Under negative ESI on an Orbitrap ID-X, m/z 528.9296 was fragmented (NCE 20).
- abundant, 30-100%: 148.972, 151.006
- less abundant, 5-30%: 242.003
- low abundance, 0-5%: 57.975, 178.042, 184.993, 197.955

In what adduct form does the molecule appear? [M+HCOO]-
Which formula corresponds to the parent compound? C18H14BrClN2O3S2
Top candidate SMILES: O=C(N=C1SC2CS(=O)(=O)CC2N1c1ccc(Cl)cc1)c1ccc(Br)cc1
